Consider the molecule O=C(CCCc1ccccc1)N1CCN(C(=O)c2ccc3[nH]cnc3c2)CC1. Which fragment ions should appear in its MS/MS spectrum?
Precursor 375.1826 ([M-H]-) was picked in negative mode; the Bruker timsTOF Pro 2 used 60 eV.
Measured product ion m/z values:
medium (5-30%): 115.030 [C7H3N2-]; 172.052 [C9H6N3O-]; 184.051 [C10H6N3O-]; 185.059; 186.068 [C10H8N3O-]; 229.111 [C12H13N4O-]. large (>30%): 116.038 [C7H4N2-]; 227.094 [C12H11N4O-].
